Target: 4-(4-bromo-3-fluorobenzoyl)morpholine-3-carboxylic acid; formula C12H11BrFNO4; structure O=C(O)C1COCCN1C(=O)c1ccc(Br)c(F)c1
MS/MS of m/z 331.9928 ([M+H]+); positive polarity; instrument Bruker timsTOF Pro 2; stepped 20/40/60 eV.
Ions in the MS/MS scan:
- +++, 30-100%: 172.9402	200.9362
- ++, 5-30%: 86.0607	94.0217	285.9873
- +, 0-5%: 331.9937
Collision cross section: 162.9
